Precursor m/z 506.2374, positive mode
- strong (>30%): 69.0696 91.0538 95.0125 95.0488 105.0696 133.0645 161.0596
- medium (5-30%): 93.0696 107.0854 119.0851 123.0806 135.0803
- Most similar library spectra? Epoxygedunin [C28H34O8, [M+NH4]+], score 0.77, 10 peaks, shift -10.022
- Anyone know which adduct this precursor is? [M+NH4]+
- Identify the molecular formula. C26H32O9
- Annotate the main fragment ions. 161.0596 C10H9O2+; 135.0803 C9H11O+; 133.0645 C9H9O+; 105.0696 C8H9+; 95.0488 C6H7O+; 95.0125 C5H3O2+; 91.0538 C7H7+; 69.0696 C5H9+
- Name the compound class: Prenol lipids / Triterpenoids
- Which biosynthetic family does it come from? Terpenoids / Triterpenoids
- Canonical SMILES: CC1(C)OC(=O)CC(O)C2(C)C1CC(=O)C1(C)C2C(O)CC2(C)C(c3ccoc3)OC(=O)C3OC321
- Instrument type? Orbitrap ID-X
- CE: NCE 60
